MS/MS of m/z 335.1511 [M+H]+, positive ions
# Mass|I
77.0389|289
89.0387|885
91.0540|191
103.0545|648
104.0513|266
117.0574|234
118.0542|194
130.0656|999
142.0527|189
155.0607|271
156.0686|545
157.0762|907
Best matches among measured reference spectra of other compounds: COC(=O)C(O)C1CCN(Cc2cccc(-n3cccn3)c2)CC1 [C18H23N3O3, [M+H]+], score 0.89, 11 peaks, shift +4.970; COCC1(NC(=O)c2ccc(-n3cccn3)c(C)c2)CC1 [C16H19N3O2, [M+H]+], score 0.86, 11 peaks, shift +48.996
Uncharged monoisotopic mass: 334.1430
Top-ranked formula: C19H18N4O2
Identify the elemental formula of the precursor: C19H19N4O2+
In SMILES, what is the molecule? Cc1cccc(NC(=O)C(=O)NCc2cccc(-n3cccn3)c2)c1
Identify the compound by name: N-(3-methylphenyl)-N'-{[3-(1H-pyrazol-1-yl)phenyl]methyl}ethanediamide
MS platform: Bruker timsTOF Pro 2
Energy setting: 60 eV
CCS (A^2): 184.2
